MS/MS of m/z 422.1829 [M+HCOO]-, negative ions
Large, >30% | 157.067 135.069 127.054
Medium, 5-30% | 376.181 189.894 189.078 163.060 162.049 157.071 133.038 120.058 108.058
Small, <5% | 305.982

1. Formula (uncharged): C21H23N5O2
2. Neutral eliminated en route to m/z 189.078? C13H15NO3
3. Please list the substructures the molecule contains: urea, benzene ring
4. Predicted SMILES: O=C(NCc1nnc2n1CCC2)N1CC(OCc2cccc3ccccc23)C1
5. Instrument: Bruker timsTOF Pro 2
6. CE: 40 eV
7. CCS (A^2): 203.3
